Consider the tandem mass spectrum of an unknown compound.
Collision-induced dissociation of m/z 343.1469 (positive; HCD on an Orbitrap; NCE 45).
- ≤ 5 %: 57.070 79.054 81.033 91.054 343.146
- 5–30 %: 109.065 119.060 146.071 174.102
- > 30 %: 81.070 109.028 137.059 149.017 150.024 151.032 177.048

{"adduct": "[M+H]+", "neutral_mass": "342.1402", "formula": "C19H22N2O2S", "groups": "thioether; benzene ring; imidazole", "smiles": "CCC(C)Oc1ccc(OCCSc2nc3ccccc3[nH]2)cc1"}
